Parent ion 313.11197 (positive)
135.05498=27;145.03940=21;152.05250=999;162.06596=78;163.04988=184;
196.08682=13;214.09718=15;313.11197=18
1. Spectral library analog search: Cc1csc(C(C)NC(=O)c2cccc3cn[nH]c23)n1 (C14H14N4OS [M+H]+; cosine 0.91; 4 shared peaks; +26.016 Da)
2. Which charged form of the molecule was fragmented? [M+H]+
3. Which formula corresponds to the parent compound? C16H16N4OS
4. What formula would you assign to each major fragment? 162.06596 C8H8N3O+, 152.05250 C8H10NS+
5. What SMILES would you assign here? Cc1csc(C2CCCN2C(=O)c2ccc3cc[nH]c3n2)n1
6. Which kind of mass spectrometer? Orbitrap ID-X
7. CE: NCE 30%
